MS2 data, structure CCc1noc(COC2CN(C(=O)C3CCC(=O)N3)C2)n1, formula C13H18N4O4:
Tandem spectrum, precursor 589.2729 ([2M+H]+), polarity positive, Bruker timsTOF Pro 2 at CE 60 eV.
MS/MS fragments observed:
{81.046, 45} [C4H5N2+], {84.045, 100} [C4H6NO+], {109.077, 70} [C6H9N2+], {113.072, 24} [C5H9N2O+], {156.113, 27} [C7H14N3O+], {167.082, 39} [C8H11N2O2+], {184.109, 27} [C8H14N3O2+], {267.145, 29} [C12H19N4O3+]
CCS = 231.3
